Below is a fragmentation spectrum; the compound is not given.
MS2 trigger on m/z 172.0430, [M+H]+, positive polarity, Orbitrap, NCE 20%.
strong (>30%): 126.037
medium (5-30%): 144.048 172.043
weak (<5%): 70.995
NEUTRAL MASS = 171.0354
PRECURSOR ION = C7H10NO2S+
FRAGMENTS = 144.048 C6H10NOS+, 126.037 C6H8NS+
NEUTRAL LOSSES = CO (carbon monoxide) to 144.048, CH2O2 (formic acid (or H2O + CO)) to 126.037
FORMULA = C7H9NO2S
RDBE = 4
SMILES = c1sc(CC)nc1CC(=O)O
NAME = 2-(2-ethyl-1,3-thiazol-4-yl)acetic acid
